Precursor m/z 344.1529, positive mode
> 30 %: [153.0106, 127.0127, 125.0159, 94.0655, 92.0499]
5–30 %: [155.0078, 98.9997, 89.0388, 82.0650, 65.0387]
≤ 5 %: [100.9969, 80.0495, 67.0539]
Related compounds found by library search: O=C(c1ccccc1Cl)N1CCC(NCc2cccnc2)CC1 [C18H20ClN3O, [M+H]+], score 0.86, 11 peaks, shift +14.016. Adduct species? [M+H]+. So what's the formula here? C19H22ClN3O. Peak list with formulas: 153.0106 C8H6ClO+; 125.0159 C7H6Cl+; 92.0499 C6H6N+. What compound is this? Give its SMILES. Cc1cc(Cl)ccc1C(=O)NC1CCN(Cc2cccnc2)CC1. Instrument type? Bruker timsTOF Pro 2. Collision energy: 60 eV. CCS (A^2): 183.8.
